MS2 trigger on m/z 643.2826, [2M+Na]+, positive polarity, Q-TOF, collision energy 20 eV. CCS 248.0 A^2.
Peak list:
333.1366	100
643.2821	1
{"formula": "C14H22N4O2S", "precursor_ion": "C28H44N8NaO4S2+"}
